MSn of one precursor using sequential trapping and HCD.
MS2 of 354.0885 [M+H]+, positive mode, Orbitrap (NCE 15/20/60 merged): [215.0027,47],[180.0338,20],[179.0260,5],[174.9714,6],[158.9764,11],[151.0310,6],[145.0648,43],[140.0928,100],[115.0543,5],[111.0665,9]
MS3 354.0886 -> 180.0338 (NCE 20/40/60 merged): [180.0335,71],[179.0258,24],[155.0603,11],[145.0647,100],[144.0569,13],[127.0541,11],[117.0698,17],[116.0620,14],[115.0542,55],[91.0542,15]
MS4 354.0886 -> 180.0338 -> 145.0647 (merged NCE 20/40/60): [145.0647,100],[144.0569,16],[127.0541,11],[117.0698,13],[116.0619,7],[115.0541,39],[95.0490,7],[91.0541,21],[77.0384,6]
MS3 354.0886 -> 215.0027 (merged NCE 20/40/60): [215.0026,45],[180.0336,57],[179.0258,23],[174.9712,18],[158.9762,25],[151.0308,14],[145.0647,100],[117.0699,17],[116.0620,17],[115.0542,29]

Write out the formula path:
C15H18Cl2N5O+ -(C5H9N5)-> C10H9Cl2O+
formula: C15H17Cl2N5O
smiles: Clc1ccc2c(c1Cl)OCCCC2NCc1nnnn1C1CC1
